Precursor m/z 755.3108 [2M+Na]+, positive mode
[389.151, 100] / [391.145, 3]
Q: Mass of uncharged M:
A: 366.1613
Q: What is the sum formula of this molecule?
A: C18H26N2O4S
Q: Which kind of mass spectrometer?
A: Bruker timsTOF Pro 2
Q: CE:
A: 20 eV
Q: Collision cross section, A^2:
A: 265.7
